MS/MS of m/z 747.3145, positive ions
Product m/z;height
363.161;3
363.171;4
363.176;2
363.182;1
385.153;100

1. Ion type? [2M+Na]+
2. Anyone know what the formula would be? C22H22N2O3
3. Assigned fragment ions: 385.153 C22H22N2NaO3+
4. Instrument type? Bruker timsTOF Pro 2
5. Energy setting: 20 eV
6. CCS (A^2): 260.0
